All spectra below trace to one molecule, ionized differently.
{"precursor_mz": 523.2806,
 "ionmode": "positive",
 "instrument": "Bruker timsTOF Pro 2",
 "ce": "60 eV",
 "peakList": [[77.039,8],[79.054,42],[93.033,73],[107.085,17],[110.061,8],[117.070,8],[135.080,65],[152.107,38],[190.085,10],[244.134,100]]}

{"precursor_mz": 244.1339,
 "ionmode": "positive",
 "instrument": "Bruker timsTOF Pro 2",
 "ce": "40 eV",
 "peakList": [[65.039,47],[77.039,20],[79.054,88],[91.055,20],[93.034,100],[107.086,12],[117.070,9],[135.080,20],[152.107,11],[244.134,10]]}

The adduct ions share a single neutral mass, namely 261.1367 from 523.2806 as [2M+H]+, 261.1372 from 244.1339 as [M+H-H2O]+.
What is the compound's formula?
C15H19NO3
Major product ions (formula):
from the [2M+H]+ precursor, 244.134 C15H18NO2+; 152.107 C9H14NO+; 135.080 C9H11O+; 93.033 C6H5O+; 79.054 C6H7+
What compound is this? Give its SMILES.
O=C(NC1CC2(C(=O)O)CC12)C1C2C3CCC(C3)C12
Compound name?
(1RS,3SR,4SR)-3-[(1R,2S,3R,4R,5S)-tricyclo[3.2.1.0,2,4]octane-3-amido]bicyclo[2.1.0]pentane-1-carboxylic acid
